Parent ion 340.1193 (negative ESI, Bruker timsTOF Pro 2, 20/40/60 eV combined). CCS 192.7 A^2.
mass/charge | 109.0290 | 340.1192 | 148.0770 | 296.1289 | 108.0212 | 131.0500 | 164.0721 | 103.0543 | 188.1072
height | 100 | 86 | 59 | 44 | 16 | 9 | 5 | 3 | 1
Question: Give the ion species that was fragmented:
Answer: [M-H]-
Question: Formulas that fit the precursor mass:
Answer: C11H21ClFN5O4 (-0.1 ppm), C19H19NO5 (+0.7 ppm), C9H20FN7O4S (-4.6 ppm), C13H21F2NO7 (-6.0 ppm), C12H19F4N5S (-9.2 ppm); 62 CHNOPSFCl formulas within 10 ppm
Question: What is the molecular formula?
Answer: C19H19NO5
Question: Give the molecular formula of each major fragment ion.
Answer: 296.1289 C18H18NO3-, 148.0770 C9H10NO-, 131.0500 C9H7O-, 109.0290 C6H5O2-, 108.0212 C6H4O2-
Question: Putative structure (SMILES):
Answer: O=C(CCc1ccccc1C(=O)O)NCC1COc2ccccc2O1
